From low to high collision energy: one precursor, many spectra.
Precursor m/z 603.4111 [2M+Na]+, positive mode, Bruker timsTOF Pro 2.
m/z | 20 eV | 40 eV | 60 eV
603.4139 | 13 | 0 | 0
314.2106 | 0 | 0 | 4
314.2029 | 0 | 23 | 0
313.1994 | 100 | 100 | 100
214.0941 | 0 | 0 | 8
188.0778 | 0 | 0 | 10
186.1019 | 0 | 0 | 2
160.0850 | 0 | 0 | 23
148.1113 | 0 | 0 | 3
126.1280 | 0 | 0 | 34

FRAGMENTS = 313.1994 C16H26N4NaO+, 160.0850 C7H11N3Na+, 126.1280 C8H16N+
FORMULA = C16H26N4O
SMILES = Cc1c(C2CC2)n[nH]c1NC(=O)C(C)N1CCCCCC1
